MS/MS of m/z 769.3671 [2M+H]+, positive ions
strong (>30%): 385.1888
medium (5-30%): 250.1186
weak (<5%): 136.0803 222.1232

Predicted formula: C20H24N4O4
What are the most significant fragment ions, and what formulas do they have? 250.1186 C12H16N3O3+
Unsaturation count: 11
Resolved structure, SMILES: COc1ccc(N2CC(C(=O)Nc3cnn(CC4CCCO4)c3)CC2=O)cc1
Instrument: Bruker timsTOF Pro 2
Collision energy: 40 eV
CCS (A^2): 268.0
